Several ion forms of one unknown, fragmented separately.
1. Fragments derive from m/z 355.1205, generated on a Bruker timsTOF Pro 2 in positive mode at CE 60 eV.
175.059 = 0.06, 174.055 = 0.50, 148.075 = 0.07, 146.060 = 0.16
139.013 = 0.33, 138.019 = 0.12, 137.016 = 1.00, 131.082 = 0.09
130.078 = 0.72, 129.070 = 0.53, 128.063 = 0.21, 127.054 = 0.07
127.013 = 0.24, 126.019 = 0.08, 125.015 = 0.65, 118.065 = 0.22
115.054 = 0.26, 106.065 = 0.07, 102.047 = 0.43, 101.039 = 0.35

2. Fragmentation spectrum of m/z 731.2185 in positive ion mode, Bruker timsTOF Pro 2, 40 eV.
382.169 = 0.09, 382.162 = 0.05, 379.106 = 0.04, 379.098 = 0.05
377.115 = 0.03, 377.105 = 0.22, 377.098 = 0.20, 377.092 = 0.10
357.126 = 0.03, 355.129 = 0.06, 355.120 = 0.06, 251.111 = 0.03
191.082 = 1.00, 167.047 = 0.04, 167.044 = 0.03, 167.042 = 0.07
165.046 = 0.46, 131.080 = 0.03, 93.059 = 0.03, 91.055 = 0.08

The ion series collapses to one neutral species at 354.1132 from 355.1205 as [M+H]+; 354.1146 from 731.2185 as [2M+Na]+.
{"formula": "C20H19ClN2O2", "fragments": "from the [M+H]+ precursor, 174.055 C10H8NO2+, 137.016 C8H6Cl+, 130.078 C10H10+, 129.070 C10H9+, 125.015 C7H6Cl+", "name": "N-[1-(4-chlorophenyl)cyclobutyl]-2-oxo-1,2,3,4-tetrahydroquinoline-6-carboxamide", "smiles": "O=C1CCc2cc(C(=O)NC3(c4ccc(Cl)cc4)CCC3)ccc2N1"}
